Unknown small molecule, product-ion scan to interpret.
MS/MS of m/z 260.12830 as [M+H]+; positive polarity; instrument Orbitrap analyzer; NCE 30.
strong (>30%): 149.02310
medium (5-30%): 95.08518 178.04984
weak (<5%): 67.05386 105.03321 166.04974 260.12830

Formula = C15H17NO3
Smiles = CC1(C)C2CN(C(=O)c3ccc(C(=O)O)cc3)CC21
